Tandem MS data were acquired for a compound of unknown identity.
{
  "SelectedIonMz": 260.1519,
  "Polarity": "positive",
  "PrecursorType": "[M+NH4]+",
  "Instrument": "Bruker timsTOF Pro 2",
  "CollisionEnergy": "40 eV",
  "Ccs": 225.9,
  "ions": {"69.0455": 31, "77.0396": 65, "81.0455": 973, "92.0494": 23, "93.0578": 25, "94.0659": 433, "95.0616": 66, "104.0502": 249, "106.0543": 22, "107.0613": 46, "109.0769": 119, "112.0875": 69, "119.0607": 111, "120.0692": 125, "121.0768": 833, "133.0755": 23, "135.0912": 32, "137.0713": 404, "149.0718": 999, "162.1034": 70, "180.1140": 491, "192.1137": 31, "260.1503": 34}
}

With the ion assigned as [M+NH4]+, the free molecule has mass 260.1519 - 18.0338 = 242.1181.
11 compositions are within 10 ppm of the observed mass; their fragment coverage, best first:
C13H14N4O +5.4 ppm, 100%
C10H15FN4O2 +0.7 ppm, 72%
C11H19N2O2P -1.4 ppm, 72%
C10H18N4OS -8.5 ppm, 72%
C12H19ClN2O -2.1 ppm, 33%
The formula C13H14N4O best accounts for the observed fragments, at +5.4 ppm and RDBE 9.
Given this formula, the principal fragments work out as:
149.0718 C8H9N2O+, loss of C5H9N3
137.0713 C7H9N2O+, loss of C6H9N3
121.0768 C7H9N2+, loss of C6H9N3O
120.0692 C7H8N2+, loss of C6H10N3O
119.0607 C7H7N2+, loss of C6H11N3O
104.0502 C7H6N+, loss of C6H12N4O
94.0659 C6H8N+, loss of C7H10N4O
These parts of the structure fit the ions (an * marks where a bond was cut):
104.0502 *CC(*)c1cccnc1
94.0659 *C(*)c1cccnc1
The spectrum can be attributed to 3-[1-(1H-imidazole-5-carbonyl)pyrrolidin-2-yl]pyridine, C13H14N4O, O=C(c1cnc[nH]1)N1CCCC1c1cccnc1.
